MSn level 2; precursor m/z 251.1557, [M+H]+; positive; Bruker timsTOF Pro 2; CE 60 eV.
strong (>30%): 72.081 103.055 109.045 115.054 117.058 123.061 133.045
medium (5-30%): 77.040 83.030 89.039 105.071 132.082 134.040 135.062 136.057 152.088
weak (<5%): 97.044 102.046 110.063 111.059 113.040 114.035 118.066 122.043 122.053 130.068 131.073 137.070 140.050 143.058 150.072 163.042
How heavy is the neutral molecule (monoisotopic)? 250.1481
Looking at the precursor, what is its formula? C14H20FN2O+
Formula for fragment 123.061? C8H8F+
Loss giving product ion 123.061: C6H12N2O
Marker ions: 109.045 = fluorobenzyl; 72.081 = valine immonium
What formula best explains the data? C14H19FN2O
Structure, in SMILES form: CC(C)C(N)C(=O)N1CCc2c(F)cccc2C1
